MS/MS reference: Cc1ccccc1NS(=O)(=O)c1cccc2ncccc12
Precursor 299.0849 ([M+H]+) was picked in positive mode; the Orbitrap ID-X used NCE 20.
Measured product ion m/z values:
107.073 31 C7H9N+
129.057 21 C9H7N+
299.085 100 C16H15N2O2S+
